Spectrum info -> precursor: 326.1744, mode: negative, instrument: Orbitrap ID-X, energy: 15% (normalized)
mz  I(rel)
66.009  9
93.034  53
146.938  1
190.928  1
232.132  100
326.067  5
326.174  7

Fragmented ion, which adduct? [M-H]-. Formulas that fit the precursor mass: C14H26N5O2P (-2.2 ppm), C16H21N7O (+2.8 ppm), C10H23F2N7O3 (-4.2 ppm); 14 CHNOPSFCl formulas within 5 ppm. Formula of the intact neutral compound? C16H21N7O. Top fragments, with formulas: 232.132 C10H14N7-; 93.034 C6H5O-. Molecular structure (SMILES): CCNc1nc(NCC)nc(N(C#N)CCOc2ccccc2)n1. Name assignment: 4,6-bis(ethylamino)-1,3,5-triazin-2-yl(2-phenoxyethyl)cyanamide.
